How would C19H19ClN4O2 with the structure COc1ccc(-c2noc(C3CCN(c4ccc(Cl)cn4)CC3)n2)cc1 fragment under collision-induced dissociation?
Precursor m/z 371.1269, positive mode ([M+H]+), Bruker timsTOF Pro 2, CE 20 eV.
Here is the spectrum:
m/z 141.022 12 = C6H6ClN2+; 195.069 28 = C10H12ClN2+; 223.064 100; 371.128 93 = C19H20ClN4O2+
Collision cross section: 180.8
